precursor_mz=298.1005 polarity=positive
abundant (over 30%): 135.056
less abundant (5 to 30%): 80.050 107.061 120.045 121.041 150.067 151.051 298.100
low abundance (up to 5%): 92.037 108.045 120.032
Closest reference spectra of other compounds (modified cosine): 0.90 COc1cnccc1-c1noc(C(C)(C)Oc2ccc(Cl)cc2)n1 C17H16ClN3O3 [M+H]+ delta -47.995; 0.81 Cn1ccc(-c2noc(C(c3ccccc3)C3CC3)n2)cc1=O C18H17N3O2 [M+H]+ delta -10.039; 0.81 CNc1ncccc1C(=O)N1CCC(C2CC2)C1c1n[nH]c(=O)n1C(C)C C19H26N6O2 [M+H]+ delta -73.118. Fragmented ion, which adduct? [M+H]+. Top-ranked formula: C13H13F2N3O3. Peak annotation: 151.051 C7H7N2O2+; 150.067 C7H8N3O+; 120.032 C6H4N2O+; 108.045 C6H6NO+; 80.050 C5H6N+. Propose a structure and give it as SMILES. COc1cnccc1-c1noc(C2CCC(F)(F)CO2)n1. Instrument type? Bruker timsTOF Pro 2. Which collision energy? 40 eV. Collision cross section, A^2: 171.3.
